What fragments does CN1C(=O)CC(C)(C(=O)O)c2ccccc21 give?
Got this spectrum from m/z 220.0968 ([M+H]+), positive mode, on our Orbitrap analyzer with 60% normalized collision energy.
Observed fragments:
146.0963  100; 131.0728  90; 174.0913  41; 130.0650  34; 159.0677  23; 146.0600  13; 117.0572  13; 132.0807  12
